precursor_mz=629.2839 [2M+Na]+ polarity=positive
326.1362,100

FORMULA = C17H21NO4
FRAGMENTS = 326.1362 C17H21NNaO4+
INSTRUMENT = Bruker timsTOF Pro 2
COLLISION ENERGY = 40 eV
CCS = 251.6
